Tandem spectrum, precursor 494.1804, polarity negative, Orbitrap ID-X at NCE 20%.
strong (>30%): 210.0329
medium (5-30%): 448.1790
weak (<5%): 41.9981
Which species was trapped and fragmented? [M+HCOO]-. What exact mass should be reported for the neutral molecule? 449.1830. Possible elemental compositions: C20H36NO4PS2 (-0.3 ppm), C21H28ClN5O4 (-1.7 ppm), C14H24F5N7O4 (+2.7 ppm), C12H29F2N9O3S2 (+4.3 ppm); 84 CHNOPSFCl formulas within 5 ppm. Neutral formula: C21H28ClN5O4. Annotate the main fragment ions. 210.0329 C10H9ClNO2-. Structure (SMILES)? CC1CN(C(=O)Cn2cc(NC(=O)NCC(C)(O)c3cccc(Cl)c3)cn2)CC(C)O1.
